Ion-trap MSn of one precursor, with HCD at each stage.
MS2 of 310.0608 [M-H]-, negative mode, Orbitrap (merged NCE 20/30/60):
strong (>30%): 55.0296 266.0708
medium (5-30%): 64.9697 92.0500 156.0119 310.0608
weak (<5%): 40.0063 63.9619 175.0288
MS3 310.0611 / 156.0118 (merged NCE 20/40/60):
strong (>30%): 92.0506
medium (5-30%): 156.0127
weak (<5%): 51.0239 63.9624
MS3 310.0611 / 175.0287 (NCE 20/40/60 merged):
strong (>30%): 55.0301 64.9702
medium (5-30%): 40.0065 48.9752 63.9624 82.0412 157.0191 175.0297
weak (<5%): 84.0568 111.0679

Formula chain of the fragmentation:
C11H12N5O4S-, minus C5H6N4O2 gives C6H6NO2S-
C11H12N5O4S-, minus C7H5NO2 gives C4H7N4O2S-
Q: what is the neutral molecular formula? C11H13N5O4S
Report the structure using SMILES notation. Cc1ncc(S(=O)(=O)NCc2nncn2C)cc1C(=O)O
